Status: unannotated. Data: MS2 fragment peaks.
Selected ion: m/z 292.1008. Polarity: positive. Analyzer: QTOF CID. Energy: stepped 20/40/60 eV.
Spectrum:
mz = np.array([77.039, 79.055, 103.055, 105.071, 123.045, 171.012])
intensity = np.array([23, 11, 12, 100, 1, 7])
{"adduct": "[M+H]+", "formula": "C15H17NO3S", "smiles": "COc1ccccc1S(=O)(=O)NCCc1ccccc1"}
